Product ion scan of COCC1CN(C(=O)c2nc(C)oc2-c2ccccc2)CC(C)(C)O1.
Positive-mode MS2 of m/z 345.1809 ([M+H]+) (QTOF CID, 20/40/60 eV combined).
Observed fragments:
|m/z|Height|Ion|
|---:|---:|---:|
|71.049|6|C4H7O+|
|77.039|19|C6H5+|
|84.081|10|C5H10N+|
|103.055|23||
|105.034|65||
|130.066|42|C9H8N+|
|142.123|13|C8H16NO+|
|158.061|26|C10H8NO+|
|186.056|100|C11H8NO2+|
|273.124|43|C15H17N2O3+|
|274.123|10||
|345.182|55|C19H25N2O4+|
